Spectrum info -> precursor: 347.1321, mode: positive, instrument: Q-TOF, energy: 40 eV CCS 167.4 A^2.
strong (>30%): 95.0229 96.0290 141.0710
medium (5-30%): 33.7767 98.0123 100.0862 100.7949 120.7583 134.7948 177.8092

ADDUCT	[M+H]+
FORMULA	C17H16F2N4O2
SMILES	FC(F)n1nccc1-c1nc(C2(c3ccccc3)CCOCC2)no1
